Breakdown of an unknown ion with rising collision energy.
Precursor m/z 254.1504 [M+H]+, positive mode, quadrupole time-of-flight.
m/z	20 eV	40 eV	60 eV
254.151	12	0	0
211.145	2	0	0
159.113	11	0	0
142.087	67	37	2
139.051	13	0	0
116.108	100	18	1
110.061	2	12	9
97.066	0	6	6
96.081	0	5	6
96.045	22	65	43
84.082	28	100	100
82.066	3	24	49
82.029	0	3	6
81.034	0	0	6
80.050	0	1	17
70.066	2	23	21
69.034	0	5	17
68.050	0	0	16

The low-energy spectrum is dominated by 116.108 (C6H14NO+), the high-energy spectrum by 84.082 (C5H10N+).
Fragment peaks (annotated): 159.113 C7H15N2O2+; 142.087 C7H12NO2+; 139.051 C6H7N2O2+; 116.108 C6H14NO+; 110.061 C6H8NO+; 96.045 C5H6NO+; 84.082 C5H10N+; 82.066 C5H8N+. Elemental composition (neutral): C12H19N3O3. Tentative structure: COC1CCCN(C(=O)NCc2ncoc2C)C1. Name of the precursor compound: 3-methoxy-N-[(5-methyl-1,3-oxazol-4-yl)methyl]piperidine-1-carboxamide.
